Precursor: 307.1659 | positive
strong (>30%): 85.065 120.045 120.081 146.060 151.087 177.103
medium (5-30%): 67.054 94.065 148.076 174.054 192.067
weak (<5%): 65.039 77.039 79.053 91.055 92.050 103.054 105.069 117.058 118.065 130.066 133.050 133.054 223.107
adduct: [M+H]+
formula: C16H22N2O4
fragments: 177.103 C10H13N2O+, 146.060 C9H8NO+, 120.081 C8H10N+, 120.045 C7H6NO+, 85.065 C5H9O+
groups: amide; benzene ring
smiles: CNC(=O)c1ccc(NC(=O)C(C)OCC2CCCO2)cc1
name: N-methyl-4-{2-[(oxolan-2-yl)methoxy]propanamido}benzamide
instrument: Bruker timsTOF Pro 2
collision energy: 40 eV
ccs: 178.8
